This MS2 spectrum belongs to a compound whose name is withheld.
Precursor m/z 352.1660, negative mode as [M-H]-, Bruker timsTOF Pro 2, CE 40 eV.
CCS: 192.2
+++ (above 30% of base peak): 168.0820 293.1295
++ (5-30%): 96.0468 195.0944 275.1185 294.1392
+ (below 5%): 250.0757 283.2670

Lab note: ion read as [M-H]-, so M = 352.1660 + 1.0073 = 353.1733 Da.
Tolerance 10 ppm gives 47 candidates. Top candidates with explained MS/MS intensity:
C12H27N5O5S 0.0 ppm, 98%
C8H23F4N9S -0.1 ppm, 98%
C20H23N3O3 -1.9 ppm, 98%
C13H20FN9O2 +2.5 ppm, 98%
C16H19N9O +5.7 ppm, 98%
Same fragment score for C20H23N3O3 and C16H19N9O; reported formula C20H23N3O3 (error -1.9 ppm, RDBE 11).
With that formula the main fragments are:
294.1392 C18H18N2O2-, loss of C2H4NO
293.1295 C18H17N2O2-, loss of C2H5NO
275.1185 C18H15N2O-, loss of C2H7NO2
195.0944 C13H11N2-, loss of C7H11NO3
168.0820 C12H10N-, loss of C8H12N2O3
96.0468 C5H6NO-, loss of C15H16N2O2
Fragment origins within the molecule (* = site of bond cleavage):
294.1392 *C1(O)CCCN(C(=O)c2cncc(-c3cccc(C)c3)c2)C1
293.1295 *C1(O)CCCN(C(=O)c2cncc(-c3cccc(C)c3)c2)C1
275.1185 *C1(*)CCCN(C(=O)c2cncc(-c3cccc(C)c3)c2)C1
168.0820 *c1cncc(-c2cccc(C)c2)c1
Formula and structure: C20H23N3O3; Cc1cccc(-c2cncc(C(=O)N3CCCC(O)(CC(N)=O)C3)c2)c1
Remember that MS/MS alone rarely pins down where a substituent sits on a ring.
